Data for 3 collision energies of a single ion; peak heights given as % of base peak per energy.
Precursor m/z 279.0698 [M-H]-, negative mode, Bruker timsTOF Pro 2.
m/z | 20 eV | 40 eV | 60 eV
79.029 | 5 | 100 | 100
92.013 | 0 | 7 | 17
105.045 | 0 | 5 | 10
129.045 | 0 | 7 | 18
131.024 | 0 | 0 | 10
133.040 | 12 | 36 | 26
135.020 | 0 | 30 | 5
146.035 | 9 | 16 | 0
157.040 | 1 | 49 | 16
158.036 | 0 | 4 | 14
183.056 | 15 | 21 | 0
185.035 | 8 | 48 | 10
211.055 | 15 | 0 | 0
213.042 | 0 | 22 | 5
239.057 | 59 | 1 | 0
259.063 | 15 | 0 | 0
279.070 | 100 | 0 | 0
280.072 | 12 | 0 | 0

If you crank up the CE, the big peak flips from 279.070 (C12H9F2N4O2-) to 79.029 (C4H3N2-).
Note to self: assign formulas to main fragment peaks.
259.063 C12H8FN4O2-; 239.057 C12H7N4O2-; 213.042 C10H5N4O2-; 135.020 C6H3N2O2-; 133.040 C7H5N2O-; 131.024 C7H3N2O-; 105.045 C6H5N2-; 92.013 C5H2NO-
Formula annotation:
C12H10F2N4O2
What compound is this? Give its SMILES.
O=C(Nc1cccc(OCC(F)F)n1)c1ccnnc1
